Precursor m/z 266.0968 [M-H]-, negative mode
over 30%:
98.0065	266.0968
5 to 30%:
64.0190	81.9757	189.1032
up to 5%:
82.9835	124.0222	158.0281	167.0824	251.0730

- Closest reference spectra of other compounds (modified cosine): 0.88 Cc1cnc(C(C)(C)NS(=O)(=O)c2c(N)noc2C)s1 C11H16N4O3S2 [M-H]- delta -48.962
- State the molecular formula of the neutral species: C12H17N3O2S
- Elucidated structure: Cc1cnc(C(C)NC(=O)C2CCCC(=O)N2)s1
- Instrument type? Orbitrap ID-X, MSn scans merged into one pseudo-MS2
- Collision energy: NCE 20/30/40/60 merged
